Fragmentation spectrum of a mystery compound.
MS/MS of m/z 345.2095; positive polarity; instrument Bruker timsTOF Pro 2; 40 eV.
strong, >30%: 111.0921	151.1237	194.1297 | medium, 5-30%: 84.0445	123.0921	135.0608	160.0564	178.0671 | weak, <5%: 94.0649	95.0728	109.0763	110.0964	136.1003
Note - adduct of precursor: [M+H]+. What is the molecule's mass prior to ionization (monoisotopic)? 344.2012. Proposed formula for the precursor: C19H26FN4O+. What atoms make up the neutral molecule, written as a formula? C19H25FN4O. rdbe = 9. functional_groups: urea; benzene ring; pyrazole; aryl fluoride. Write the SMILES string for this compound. CCC(NC(=O)N1CCc2cc(F)ccc2C1)c1c(C)nn(C)c1C.
